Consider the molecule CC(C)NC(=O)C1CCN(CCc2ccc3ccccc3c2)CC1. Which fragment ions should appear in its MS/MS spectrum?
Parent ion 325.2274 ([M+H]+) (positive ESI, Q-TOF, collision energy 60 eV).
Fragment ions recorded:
<pre>
<peak mz="155.0859" i="100"/>
<peak mz="153.0703" i="57"/>
<peak mz="154.0774" i="35"/>
<peak mz="129.0702" i="26"/>
<peak mz="115.0544" i="24"/>
<peak mz="127.0546" i="23"/>
<peak mz="128.0620" i="19"/>
<peak mz="152.0625" i="7"/>
<peak mz="123.0921" i="7"/>
<peak mz="77.0388" i="6"/>
<peak mz="96.0810" i="6"/>
<peak mz="112.0759" i="4"/>
<peak mz="98.0602" i="2"/>
</pre>
Collision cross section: 178.0
